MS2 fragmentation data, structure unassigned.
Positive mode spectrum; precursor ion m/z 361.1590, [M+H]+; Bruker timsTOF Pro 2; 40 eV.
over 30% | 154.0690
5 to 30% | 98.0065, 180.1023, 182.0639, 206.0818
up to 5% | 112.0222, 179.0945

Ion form [M+H]+; neutral M computed as 361.1590 - 1.0073 = 360.1517.
Mass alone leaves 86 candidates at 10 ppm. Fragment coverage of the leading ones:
C12H24N8OS2 +0.8 ppm, 100%
C14H19F3N6O2 -1.2 ppm, 100%
C19H24N2O3S +2.7 ppm, 100%
Fragment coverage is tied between C19H24N2O3S and C12H24N8OS2; the assignment is C19H24N2O3S (+2.7 ppm, RDBE 9).
Subformula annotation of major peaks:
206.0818 C11H12NO3+, loss of C8H13NS
182.0639 C9H12NOS+, loss of C10H13NO2
180.1023 C10H14NO2+, loss of C9H11NOS
154.0690 C8H12NS+, loss of C11H13NO3
98.0065 C4H4NS+, loss of C15H21NO3
Fragment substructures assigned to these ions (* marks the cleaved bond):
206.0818 *C(=O)N1CC(C)Oc2ccc(OC)cc21
182.0639 *C(=O)Cc1csc(C(C)(C)C)n1
180.1023 *N1CC(C)Oc2ccc(OC)cc21
154.0690 *Cc1csc(C(C)(C)C)n1
Result: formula C19H24N2O3S, SMILES COc1ccc2c(c1)N(C(=O)Cc1csc(C(C)(C)C)n1)CC(C)O2
